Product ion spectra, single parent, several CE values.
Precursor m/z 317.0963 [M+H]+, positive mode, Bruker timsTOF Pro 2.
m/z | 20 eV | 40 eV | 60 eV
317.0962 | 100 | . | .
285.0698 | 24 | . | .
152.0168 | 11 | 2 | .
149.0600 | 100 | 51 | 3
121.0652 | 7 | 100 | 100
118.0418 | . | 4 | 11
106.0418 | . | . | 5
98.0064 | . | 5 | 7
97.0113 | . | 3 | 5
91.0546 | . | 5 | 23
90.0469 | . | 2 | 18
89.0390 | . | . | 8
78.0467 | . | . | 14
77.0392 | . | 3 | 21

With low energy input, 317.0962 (C16H17N2O3S+) is the prominent product ion; with high energy input, 121.0652 (C8H9O+) is.
FRAGMENTS	285.0698 C15H13N2O2S+; 152.0168 C7H6NOS+; 149.0600 C9H9O2+; 121.0652 C8H9O+; 118.0418 C8H6O+; 91.0546 C7H7+; 90.0469 C7H6+; 78.0467 C6H6+
FORMULA	C16H16N2O3S
SMILES	COC(=O)c1ccc(CNC(=O)c2scnc2C2CC2)cc1
